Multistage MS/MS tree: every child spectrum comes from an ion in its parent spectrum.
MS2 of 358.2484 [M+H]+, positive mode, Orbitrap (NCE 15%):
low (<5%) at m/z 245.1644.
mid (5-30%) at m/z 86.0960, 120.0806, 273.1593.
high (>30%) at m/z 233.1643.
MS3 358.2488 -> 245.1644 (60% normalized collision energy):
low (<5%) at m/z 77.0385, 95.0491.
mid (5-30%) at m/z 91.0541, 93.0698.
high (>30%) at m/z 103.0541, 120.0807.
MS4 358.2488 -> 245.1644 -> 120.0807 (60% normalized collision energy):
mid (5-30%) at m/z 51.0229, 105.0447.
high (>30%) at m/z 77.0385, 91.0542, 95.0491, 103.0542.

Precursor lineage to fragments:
C21H32N3O2+ -(C6H11NO)-> C15H21N2O+ -(C7H11NO)-> C8H10N+
FORMULA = C21H31N3O2
SMILES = N1(C(=O)C(Cc2ccccc2)NC(=O)NC2CCCCC2)CCCCC1
